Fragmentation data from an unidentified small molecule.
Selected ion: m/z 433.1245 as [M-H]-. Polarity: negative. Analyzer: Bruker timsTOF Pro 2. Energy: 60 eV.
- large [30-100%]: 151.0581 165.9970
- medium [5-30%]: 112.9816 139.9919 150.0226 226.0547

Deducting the [M-H]- adduct from the precursor gives 433.1245 + 1.0073 = 434.1318 Da.
Of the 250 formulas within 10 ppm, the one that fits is C21H26N2O4S2 (-3.7 ppm, RDBE 10).
Assign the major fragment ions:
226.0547 C10H12NO3S-, loss of C11H13NOS
165.9970 C7H4NO2S-, loss of C14H21NO2S
151.0581 C9H11S-, loss of C12H14N2O4S
150.0226 C4H8NO3S-, loss of C17H17NOS
139.9919 C6H4O2S-, loss of C15H21N2O2S
Fragment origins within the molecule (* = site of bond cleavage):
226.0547 *c1ccc(S(=O)(=O)N2CCOCC2)cc1
165.9970 *NCc1ccc(S(*)(=O)=O)cc1
151.0581 *c1cc2c(s1)CCCCC2
150.0226 *S(=O)(=O)N1CCOCC1
Spectrum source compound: O=C(NCc1ccc(S(=O)(=O)N2CCOCC2)cc1)c1cc2c(s1)CCCCC2, C21H26N2O4S2.
